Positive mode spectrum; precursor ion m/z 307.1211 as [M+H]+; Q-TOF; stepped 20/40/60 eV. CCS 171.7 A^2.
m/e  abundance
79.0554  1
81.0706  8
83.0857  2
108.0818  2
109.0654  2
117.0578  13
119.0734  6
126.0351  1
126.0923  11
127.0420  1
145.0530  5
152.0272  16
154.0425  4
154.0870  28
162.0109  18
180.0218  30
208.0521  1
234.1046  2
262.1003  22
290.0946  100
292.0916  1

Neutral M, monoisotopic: 306.1135. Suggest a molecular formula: C16H19ClN2O2. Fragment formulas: 290.0946 C16H17ClNO2+; 262.1003 C15H17ClNO+; 180.0218 C9H7ClNO+; 162.0109 C9H5ClN+; 154.0870 C8H12NO2+. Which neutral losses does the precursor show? H3N (ammonia) to 290.0946, CH3NO (formamide (or NH3 + CO)) to 262.1003. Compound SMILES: NC(=O)C1CCCC(C(=O)N2CCc3cc(Cl)ccc32)C1.
